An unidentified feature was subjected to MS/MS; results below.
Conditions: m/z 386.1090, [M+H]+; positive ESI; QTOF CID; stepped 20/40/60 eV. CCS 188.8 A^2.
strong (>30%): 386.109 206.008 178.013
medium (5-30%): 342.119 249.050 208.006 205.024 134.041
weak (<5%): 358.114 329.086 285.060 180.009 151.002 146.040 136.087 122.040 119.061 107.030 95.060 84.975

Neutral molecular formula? C18H16FN5O2S. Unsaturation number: 13. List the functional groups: amide; lactam; benzene ring; piperazine; pyrazole; thiazole; aryl fluoride. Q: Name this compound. 4-[2-(4-fluorophenyl)-1,3-thiazole-4-carbonyl]-1-(1-methyl-1H-pyrazol-4-yl)piperazin-2-one. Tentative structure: c1cc(F)ccc1-c1nc(C(=O)N2CCN(c3cnn(C)c3)C(=O)C2)cs1.
